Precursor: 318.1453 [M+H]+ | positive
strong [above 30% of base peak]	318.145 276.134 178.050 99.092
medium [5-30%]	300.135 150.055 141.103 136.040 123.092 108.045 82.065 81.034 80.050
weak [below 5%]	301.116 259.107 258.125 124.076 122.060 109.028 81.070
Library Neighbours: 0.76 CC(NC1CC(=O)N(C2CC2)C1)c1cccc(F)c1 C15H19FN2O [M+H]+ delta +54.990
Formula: C16H19N3O4
Precursor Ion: C16H20N3O4+
Fragments: 276.134 C14H18N3O3+, 178.050 C9H8NO3+, 141.103 C7H13N2O+, 108.045 C6H6NO+, 99.092 C5H11N2+
Smiles: CC(=O)Nc1ccc(O)c(C(=O)N2C3CCC2CC(=O)NC3)c1
Name: N-(4-hydroxy-3-{4-oxo-3,9-diazabicyclo[4.2.1]nonane-9-carbonyl}phenyl)acetamide
Instrument: Bruker timsTOF Pro 2
Collision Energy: 20/40/60 eV combined
Ccs: 169.5
